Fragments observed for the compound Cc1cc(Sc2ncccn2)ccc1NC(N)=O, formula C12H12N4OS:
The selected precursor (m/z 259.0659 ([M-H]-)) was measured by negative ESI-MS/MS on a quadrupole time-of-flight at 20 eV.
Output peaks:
minor (up to 5%): 217.0590
moderate (5 to 30%): 137.0288 [C7H7NS-] / 201.0339 / 201.0392
major (over 30%): 216.0602 [C11H10N3S-]
